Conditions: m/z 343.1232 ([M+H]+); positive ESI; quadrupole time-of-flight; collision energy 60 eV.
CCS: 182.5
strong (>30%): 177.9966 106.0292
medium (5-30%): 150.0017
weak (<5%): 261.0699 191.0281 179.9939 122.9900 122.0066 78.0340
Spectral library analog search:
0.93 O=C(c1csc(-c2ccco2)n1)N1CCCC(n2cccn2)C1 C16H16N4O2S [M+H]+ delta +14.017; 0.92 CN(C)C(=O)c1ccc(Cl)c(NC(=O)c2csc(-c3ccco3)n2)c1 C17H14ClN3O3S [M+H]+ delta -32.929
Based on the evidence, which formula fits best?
C17H18N4O2S
Which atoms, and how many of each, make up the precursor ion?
C17H19N4O2S+
Which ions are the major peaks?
177.9966 C8H4NO2S+; 150.0017 C7H4NOS+; 122.0066 C6H4NS+
Functional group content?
amide; pyrrolidine; furan; pyrazole; thiazole
Name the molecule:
2-(furan-2-yl)-4-{2-[(4-methyl-1H-pyrazol-1-yl)methyl]pyrrolidine-1-carbonyl}-1,3-thiazole
Structure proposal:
Cc1cnn(CC2CCCN2C(=O)c2csc(-c3ccco3)n2)c1
